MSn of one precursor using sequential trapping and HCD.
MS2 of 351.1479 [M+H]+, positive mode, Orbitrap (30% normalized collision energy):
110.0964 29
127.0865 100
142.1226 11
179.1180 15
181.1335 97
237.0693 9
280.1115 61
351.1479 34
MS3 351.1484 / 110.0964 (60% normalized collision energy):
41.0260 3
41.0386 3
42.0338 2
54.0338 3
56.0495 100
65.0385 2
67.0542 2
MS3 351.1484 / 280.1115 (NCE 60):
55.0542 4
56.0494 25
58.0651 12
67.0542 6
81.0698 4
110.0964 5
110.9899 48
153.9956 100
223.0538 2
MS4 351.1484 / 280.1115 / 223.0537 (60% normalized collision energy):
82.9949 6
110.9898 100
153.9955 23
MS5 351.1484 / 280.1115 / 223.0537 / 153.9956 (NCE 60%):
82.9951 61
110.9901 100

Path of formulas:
C16H23N4O3S+, minus C9H11N3O3S gives C7H12N+
C16H23N4O3S+, minus C3H5NO gives C13H18N3O2S+, minus C3H7N gives C10H11N2O2S+, minus C4H7N gives C6H4NO2S+
Give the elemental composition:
C16H22N4O3S
What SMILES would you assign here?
CN1CCC(N2CCC(NC(=O)c3ccc(C(N)=O)s3)CC2)C1=O
